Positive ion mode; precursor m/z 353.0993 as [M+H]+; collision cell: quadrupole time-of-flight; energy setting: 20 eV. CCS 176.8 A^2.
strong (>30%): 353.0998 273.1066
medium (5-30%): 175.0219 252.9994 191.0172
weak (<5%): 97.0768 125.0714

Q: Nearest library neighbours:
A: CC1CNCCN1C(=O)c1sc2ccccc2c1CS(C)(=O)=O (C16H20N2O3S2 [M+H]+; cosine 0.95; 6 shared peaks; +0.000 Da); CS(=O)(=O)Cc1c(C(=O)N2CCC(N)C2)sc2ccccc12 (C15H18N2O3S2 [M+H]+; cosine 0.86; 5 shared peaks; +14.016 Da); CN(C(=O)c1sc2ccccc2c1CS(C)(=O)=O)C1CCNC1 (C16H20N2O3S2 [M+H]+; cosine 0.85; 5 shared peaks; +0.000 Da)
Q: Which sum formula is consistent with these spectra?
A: C16H20N2O3S2
Q: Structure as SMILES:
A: CC1CN(C(=O)c2sc3ccccc3c2CS(C)(=O)=O)CCN1
Q: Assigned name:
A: 1-[3-(methanesulfonylmethyl)-1-benzothiophene-2-carbonyl]-3-methylpiperazine
